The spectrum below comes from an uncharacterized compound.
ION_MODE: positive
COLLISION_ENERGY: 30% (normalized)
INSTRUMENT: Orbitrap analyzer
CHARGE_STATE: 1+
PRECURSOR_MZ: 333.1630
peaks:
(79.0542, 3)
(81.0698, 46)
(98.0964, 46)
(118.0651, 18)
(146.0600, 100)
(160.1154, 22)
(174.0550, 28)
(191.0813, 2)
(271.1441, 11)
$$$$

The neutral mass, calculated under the [M+H]+ assumption, is 333.1630 - 1.0073 = 332.1557 Da.
Only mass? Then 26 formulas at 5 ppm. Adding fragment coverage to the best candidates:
C18H24N2O2S -0.4 ppm, 100%
C9H26FN6O2PS -0.7 ppm, 56%
C8H22F2N8O2S +0.8 ppm, 83%
C11H21FN8OS +4.3 ppm, 89%
C13H19F3N6O -4.6 ppm, 77%
Final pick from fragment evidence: C18H24N2O2S, at -0.4 ppm, RDBE 8.
Top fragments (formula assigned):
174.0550 C10H8NO2+, loss of C8H17NS
160.1154 C8H18NS+, loss of C10H7NO2
146.0600 C9H8NO+, loss of C9H17NOS
98.0964 C6H12N+, loss of C12H13NO2S
81.0698 C6H9+, loss of C12H16N2O2S
Our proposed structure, N1(CC(=O)N2CCCCC(SCC)C2)C(=O)Cc2ccccc21, matches the formula C18H24N2O2S.
